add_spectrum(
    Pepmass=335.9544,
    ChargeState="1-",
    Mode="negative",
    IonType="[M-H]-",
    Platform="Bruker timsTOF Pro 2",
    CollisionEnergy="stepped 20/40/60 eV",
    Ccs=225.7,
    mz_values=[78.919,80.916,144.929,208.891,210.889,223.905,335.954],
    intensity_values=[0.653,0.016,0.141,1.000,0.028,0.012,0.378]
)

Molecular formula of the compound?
C10H12BrNO5S
Which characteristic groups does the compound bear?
carboxylic acid, sulfonamide, pyrrolidine, furan, aryl bromide
Annotated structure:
CC1(C(=O)O)CCCN1S(=O)(=O)c1ccc(Br)o1
